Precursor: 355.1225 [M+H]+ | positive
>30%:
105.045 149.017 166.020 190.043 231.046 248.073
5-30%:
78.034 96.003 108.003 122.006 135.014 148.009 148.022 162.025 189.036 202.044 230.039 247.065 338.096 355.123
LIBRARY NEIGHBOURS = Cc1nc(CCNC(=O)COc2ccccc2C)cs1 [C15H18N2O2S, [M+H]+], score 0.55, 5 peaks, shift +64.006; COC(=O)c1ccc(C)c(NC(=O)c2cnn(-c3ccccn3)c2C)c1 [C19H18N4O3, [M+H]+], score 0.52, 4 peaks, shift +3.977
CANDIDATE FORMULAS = C18H18N4O2S (+0.5 ppm), C8H22ClF2N6O3P (+1.3 ppm), C12H21Cl2FN6O (+4.0 ppm); 48 CHNOPSFCl formulas within 5 ppm
FORMULA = C18H18N4O2S
SMILES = Cc1ccccc1OCc1nnc(SCC(N)=O)n1-c1ccccc1
NAME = A2ti-2
INSTRUMENT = Orbitrap ID-X, MSn scans merged into one pseudo-MS2
COLLISION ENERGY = stepped or merged NCE 20/30/40/60
